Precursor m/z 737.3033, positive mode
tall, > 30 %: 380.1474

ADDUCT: [2M+Na]+
FORMULA: C20H23NO5
INSTRUMENT: Bruker timsTOF Pro 2
COLLISION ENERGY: stepped 20/40/60 eV
CCS: 251.9
